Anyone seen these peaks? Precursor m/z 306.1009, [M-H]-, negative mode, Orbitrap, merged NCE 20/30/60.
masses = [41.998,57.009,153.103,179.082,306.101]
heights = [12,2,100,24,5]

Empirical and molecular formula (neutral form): C15H18ClN3O2
Peaks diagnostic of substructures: 41.998 = cyanate
Ontology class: Benzenoids > Benzene and substituted derivatives > N-phenylureas
Assigned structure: O=C(NNC(=O)C1C2CCCCC21)Nc1ccc(Cl)cc1
